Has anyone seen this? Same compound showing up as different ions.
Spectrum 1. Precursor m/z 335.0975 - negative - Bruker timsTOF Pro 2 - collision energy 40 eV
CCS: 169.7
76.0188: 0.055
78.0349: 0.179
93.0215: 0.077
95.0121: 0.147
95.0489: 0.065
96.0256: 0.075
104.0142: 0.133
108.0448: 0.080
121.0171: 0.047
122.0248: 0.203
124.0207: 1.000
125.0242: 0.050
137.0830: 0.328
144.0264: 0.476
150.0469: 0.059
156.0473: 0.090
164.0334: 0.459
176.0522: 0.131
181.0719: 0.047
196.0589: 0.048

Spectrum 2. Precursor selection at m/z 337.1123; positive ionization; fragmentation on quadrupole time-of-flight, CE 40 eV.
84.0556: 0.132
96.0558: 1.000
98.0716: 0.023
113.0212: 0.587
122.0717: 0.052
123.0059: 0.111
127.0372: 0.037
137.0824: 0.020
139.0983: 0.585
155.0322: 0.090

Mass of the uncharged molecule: 336.1048 from 335.0975 as [M-H]-, 336.1050 from 337.1123 as [M+H]+.
Provide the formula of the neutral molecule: C12H15F3N4O4
Label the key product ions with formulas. from the [M+H]+ precursor, 139.0983 C6H11N4+; 123.0059 C4H2F3O+; 113.0212 C3H4F3O+; 96.0558 C4H6N3+; 84.0556 C3H6N3+
Please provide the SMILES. COC(CC(=O)N1Cc2nnc(C)n2CC1C(=O)O)C(F)(F)F
Give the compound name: 3-methyl-7-(4,4,4-trifluoro-3-methoxybutanoyl)-5H,6H,7H,8H-[1,2,4]triazolo[4,3-a]pyrazine-6-carboxylic acid
